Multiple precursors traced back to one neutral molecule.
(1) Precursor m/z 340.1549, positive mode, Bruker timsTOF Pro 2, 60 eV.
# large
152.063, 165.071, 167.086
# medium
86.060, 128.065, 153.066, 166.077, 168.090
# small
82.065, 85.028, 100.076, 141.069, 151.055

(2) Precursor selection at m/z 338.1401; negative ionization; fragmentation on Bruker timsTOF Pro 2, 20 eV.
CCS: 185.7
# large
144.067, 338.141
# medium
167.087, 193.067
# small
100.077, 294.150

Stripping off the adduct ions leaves 339.1476 from 340.1549 as [M+H]+, 339.1474 from 338.1401 as [M-H]-.
What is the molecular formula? C20H21NO4
What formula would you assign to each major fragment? from the [M-H]- precursor, 294.150 C19H20NO2-; 193.067 C14H9O-; 167.087 C13H11-; 144.067 C6H10NO3-
Compound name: 2-[4-(2-{[1,1'-biphenyl]-4-yl}acetyl)morpholin-2-yl]acetic acid
Give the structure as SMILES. O=C(O)CC1CN(C(=O)Cc2ccc(-c3ccccc3)cc2)CCO1
